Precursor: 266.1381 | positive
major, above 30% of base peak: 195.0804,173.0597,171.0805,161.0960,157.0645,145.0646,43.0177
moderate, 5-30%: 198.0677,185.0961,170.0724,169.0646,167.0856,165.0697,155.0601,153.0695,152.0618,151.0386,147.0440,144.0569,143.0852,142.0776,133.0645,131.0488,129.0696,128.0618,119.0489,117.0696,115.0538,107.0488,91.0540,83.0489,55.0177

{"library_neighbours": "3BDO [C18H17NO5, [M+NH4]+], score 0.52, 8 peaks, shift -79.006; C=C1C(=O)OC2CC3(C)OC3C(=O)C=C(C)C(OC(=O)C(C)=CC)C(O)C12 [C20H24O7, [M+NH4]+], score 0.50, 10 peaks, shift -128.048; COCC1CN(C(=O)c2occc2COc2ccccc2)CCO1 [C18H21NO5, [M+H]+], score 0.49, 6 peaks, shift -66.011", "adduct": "[M+NH4]+", "formula": "C14H16O4", "smiles": "c1cc(O)c2c(c1)CC(CCCC(C)=O)OC2=O", "name": "3-(4-Oxopentyl)-8-hydroxy-3,4-dihydro-1H-2-benzopyran-1-one", "instrument": "Orbitrap ID-X", "collision_energy": "60% (normalized)"}
